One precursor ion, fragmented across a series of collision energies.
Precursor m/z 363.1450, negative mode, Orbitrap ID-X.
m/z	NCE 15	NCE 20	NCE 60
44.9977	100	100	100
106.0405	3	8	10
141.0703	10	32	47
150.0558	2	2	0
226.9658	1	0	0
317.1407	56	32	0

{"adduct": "[M+HCOO]-", "fragments": "317.1407 C19H17N4O-; 141.0703 C11H9-; 106.0405 C5H4N3-", "formula": "C19H18N4O", "smiles": "O=C(Cc1cccc2ccccc12)NCCn1ccn2nccc12"}
